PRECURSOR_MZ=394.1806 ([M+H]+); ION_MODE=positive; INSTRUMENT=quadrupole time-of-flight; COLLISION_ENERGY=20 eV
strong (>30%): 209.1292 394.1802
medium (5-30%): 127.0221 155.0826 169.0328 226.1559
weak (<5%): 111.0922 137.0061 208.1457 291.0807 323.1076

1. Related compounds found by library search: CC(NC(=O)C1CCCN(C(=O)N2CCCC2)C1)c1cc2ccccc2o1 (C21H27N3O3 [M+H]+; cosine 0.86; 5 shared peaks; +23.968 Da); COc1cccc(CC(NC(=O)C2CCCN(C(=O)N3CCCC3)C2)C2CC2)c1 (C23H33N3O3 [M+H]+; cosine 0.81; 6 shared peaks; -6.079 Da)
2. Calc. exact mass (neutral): 393.1722
3. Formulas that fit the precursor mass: C19H27N3O4S (+2.8 ppm), C11H23F4N7O4 (-3.7 ppm), C19H27F4NOS (-4.1 ppm), C13H24FN7O6 (-9.9 ppm); 90 CHNOPSFCl formulas within 10 ppm
4. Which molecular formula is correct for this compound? C19H27N3O4S
5. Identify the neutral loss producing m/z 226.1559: C8H8O2S
6. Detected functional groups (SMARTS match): ester; amide; methoxy; urea; piperidine; pyrrolidine; thiophene
7. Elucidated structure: C(C(=O)OC)C(NC(=O)C1CCCN(C(=O)N2CCCC2)C1)c1cccs1
